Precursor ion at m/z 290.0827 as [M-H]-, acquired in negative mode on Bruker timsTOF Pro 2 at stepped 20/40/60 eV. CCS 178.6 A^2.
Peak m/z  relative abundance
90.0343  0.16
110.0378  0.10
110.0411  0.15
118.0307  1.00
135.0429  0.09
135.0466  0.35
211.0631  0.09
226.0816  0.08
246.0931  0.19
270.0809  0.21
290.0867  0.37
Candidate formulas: C11H13N7OS (-0.9 ppm), C10H14F5NO3 (+2.0 ppm), C15H14FNO4 (-2.4 ppm), C9H19ClFNO6 (+5.1 ppm), C16H12F3NO (+9.9 ppm); 39 CHNOPSFCl formulas within 10 ppm. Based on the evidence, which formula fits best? C15H14FNO4. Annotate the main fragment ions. 270.0809 C15H12NO4-, 246.0931 C14H13FNO2-, 90.0343 C6H4N-. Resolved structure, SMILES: CCc1cc(C)c(C(=O)Nc2cc(C(=O)O)ccc2F)o1.
